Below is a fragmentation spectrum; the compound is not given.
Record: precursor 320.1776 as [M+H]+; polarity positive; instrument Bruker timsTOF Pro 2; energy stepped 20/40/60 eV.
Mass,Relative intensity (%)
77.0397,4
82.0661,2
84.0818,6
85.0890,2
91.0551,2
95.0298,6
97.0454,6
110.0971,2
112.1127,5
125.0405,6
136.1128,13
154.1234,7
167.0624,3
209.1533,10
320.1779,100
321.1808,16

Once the [M+H]+ adduct is accounted for, M = 320.1776 - 1.0073 = 319.1703 Da.
Mass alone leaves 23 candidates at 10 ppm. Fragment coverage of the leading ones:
C14H23F2N3O3 -1.3 ppm, 65%
C17H22FN3O2 +2.3 ppm, 69%
C15H27FNO3P -2.9 ppm, 63%
C10H19F2N9O +7.1 ppm, 69%
C14H26FN3O2S -8.3 ppm, 65%
Tie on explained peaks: C17H22FN3O2 vs C10H19F2N9O. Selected C17H22FN3O2 at +2.3 ppm, RDBE 8.
Can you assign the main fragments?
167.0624 C8H8FN2O+, loss of C9H15NO
125.0405 C7H6FO+, loss of C10H17N3O
112.1127 C7H14N+, loss of C10H9FN2O2
97.0454 C6H6F+, loss of C11H17N3O2
95.0298 C6H4F+, loss of C11H19N3O2
84.0818 C5H10N+, loss of C12H13FN2O2; tetrahydropyridinium (piperidine type)
Fragment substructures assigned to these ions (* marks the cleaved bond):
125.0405 *COc1ccccc1F
112.1127 *C(C)C1CCNCC1
97.0454 *c1ccccc1F
95.0298 *c1ccccc1F
Our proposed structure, CC(Cc1nc(COc2ccccc2F)no1)C1CCNCC1, matches the formula C17H22FN3O2.
